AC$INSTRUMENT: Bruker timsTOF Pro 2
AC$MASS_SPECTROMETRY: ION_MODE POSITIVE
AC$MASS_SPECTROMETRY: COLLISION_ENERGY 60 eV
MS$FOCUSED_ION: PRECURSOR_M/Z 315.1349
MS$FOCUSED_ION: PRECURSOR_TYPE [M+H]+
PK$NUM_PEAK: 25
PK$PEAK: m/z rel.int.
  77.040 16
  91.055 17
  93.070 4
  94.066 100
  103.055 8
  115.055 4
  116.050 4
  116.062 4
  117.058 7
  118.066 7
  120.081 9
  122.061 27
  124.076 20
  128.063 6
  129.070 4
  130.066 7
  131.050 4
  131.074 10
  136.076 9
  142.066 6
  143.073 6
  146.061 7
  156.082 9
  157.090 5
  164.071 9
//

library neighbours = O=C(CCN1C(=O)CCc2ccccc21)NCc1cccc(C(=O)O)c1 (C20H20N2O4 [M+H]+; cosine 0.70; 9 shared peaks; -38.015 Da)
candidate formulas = C17H18N2O4 (+3.1 ppm), C9H23ClN6O2S (-4.9 ppm), C13H24ClFO5 (-6.4 ppm); 48 CHNOPSFCl formulas within 10 ppm
formula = C17H18N2O4
fragments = 124.076 C7H10NO+; 122.061 C7H8NO+; 94.066 C6H8N+
diagnostic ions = 77.040 = phenyl
smiles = Cc1cc(C)c(C(=O)O)cc1NC(=O)c1oc(C2CC2)nc1C
name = 5-(2-cyclopropyl-4-methyl-1,3-oxazole-5-amido)-2,4-dimethylbenzoic acid
